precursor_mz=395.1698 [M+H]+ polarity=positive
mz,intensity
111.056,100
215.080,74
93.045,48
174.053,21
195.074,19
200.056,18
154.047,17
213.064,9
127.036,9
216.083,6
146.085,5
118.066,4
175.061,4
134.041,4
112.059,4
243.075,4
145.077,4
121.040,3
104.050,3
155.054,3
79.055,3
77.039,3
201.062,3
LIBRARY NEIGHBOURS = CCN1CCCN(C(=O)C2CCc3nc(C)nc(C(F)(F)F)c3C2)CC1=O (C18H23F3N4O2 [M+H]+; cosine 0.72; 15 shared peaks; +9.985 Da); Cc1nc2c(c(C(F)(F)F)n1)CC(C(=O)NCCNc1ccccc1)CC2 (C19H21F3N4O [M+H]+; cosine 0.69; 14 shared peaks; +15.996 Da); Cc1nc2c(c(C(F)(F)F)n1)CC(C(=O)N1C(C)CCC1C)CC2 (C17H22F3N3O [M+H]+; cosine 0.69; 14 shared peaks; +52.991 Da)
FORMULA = C19H21F3N4O2
FRAGMENTS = 215.080 C10H10F3N2+, 213.064 C10H8F3N2+, 200.056 C9H7F3N2+, 174.053 C8H7F3N+, 154.047 C8H6F2N+, 118.066 C8H8N+, 111.056 C5H7N2O+, 93.045 C5H5N2+
SMILES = Cc1nc2c(c(C(F)(F)F)n1)CC(C(=O)Nc1cccnc1OC(C)C)CC2
INSTRUMENT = Bruker timsTOF Pro 2
COLLISION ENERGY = 60 eV
CCS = 186.6
